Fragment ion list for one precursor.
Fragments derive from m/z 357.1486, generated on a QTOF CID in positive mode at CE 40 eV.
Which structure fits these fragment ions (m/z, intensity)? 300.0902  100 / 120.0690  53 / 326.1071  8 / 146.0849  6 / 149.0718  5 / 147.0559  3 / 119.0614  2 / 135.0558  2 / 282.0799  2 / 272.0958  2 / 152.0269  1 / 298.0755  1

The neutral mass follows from [M+H]+ as 357.1486 - 1.0073 = 356.1413 Da.
Accurate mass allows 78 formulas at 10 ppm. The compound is C19H21ClN4O (+2.6 ppm, 11 rings plus double bonds).
Diagnostic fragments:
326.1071 C18H17ClN3O+, loss of methylamine (CH5N)
300.0902 C16H15ClN3O+, loss of C3H7N
149.0718 C8H9N2O+, loss of C11H13ClN2
120.0690 C7H8N2+, loss of C12H14ClN2O
Which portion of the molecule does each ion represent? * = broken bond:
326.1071 *CCN(CC*)c1cc(C(=O)N2CCc3ccc(Cl)cc32)ccn1
Structure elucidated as CN1CCN(c2cc(C(=O)N3CCc4ccc(Cl)cc43)ccn2)CC1; its formula is C19H21ClN4O.
